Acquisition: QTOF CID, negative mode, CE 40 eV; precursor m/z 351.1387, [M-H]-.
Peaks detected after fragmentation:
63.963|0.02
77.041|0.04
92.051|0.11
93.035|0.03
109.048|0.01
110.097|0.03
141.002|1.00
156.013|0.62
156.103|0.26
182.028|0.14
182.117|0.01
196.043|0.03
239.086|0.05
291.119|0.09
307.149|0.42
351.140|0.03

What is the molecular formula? C17H24N2O4S. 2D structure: O=S(=O)(c1ccccc1)N1CCCN(CC2(CC(=O)O)CC2)CC1. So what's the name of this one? 2-(1-{[4-(benzenesulfonyl)-1,4-diazepan-1-yl]methyl}cyclopropyl)acetic acid.
